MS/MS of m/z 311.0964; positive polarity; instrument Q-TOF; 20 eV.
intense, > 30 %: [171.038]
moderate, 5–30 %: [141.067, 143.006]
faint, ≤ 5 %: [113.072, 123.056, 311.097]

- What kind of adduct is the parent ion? [M+H]+
- Formula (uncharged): C15H16ClFN2O2
- Inferred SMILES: c1(Cl)cccc(C(C)(C)C(=O)Nc2c(C)noc2C)c1F
